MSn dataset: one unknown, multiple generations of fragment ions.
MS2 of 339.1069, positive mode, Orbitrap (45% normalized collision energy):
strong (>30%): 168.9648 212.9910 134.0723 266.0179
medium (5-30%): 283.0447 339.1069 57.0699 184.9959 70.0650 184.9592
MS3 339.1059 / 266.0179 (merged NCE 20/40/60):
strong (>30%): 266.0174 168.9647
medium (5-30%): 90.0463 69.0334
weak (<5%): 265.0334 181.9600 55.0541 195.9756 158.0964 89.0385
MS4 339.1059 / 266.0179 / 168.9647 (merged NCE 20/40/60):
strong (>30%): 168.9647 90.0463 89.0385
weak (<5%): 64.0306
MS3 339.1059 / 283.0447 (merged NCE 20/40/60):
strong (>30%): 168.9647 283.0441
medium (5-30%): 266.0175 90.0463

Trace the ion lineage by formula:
C16H24BrN2O+, minus C4H11N gives C12H13BrNO+, minus C5H7NO gives C7H6Br+
C16H24BrN2O+, minus C4H8 gives C12H16BrN2O+
adduct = [M+H]+
formula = C16H23BrN2O
smiles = CCOc1ccc(Br)cc1CNC1CN2CCC1CC2
